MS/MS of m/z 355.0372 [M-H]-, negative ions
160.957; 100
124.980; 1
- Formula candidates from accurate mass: C14H14Cl2N4O3 (+0.5 ppm), C17H12ClF3O3 (+5.0 ppm), C13H13FN4O3S2 (+8.9 ppm); 159 CHNOPSFCl formulas within 10 ppm
- Give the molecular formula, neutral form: C14H14Cl2N4O3
- Peak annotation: 160.957 C6H3Cl2O-
- Identify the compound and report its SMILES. c1(OC(C)C(=O)Nc2ccn(CC(N)=O)n2)cccc(Cl)c1Cl
- MS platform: Bruker timsTOF Pro 2
- Energy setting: 40 eV
- CCS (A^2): 183.7
